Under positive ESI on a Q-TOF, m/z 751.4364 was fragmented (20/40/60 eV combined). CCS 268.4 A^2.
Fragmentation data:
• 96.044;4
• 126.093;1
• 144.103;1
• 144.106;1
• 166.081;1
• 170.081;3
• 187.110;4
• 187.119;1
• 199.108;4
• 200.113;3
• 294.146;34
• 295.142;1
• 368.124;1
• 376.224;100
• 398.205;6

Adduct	[2M+H]+
Formula	C20H29N3O4
Smiles	O=C(O)CC1CCCN(C(=O)NCc2ccc(OC3CCCCC3)nc2)C1
